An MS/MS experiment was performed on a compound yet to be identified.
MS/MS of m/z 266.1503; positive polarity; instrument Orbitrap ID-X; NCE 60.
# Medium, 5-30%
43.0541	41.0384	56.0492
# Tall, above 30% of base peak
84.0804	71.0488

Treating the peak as [M+H]+ leaves a neutral of 266.1503 - 1.0073 = 265.1430 Da.
Of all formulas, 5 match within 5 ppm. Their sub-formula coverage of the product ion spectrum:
C13H19N3O3 +1.4 ppm, 100%
C10H20FN3O4 -2.9 ppm, 100%
C8H20ClN7O +4.7 ppm, 100%
C11H24NO4P -4.8 ppm, 100%
Result: C13H19N3O3 (+1.4 ppm, RDBE 6). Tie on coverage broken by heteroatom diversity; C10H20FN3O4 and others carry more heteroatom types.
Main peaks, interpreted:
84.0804 C5H10N+, loss of C8H10N2O3; tetrahydropyridinium (piperidine type)
71.0488 C4H7O+, loss of C9H13N3O2
56.0492 C3H6N+, loss of C10H14N2O3
43.0541 C3H7+, loss of C10H13N3O3
41.0384 C3H5+, loss of C10H15N3O3
Best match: Cc1nc(C2CCCCN2C(=O)C2CCCO2)no1 [C13H19N3O3]
